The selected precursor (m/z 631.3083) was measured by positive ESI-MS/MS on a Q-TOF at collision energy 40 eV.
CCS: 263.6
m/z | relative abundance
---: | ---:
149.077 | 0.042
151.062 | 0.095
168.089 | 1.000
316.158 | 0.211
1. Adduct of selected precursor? [2M+H]+
2. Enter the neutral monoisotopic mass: 315.1495
3. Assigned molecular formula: C16H18FN5O
4. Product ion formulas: 168.089 C6H10N5O+, 151.062 C6H7N4O+
5. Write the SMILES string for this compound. O=C(NC1CCCc2ccc(F)cc21)c1nc2n(n1)CCCN2
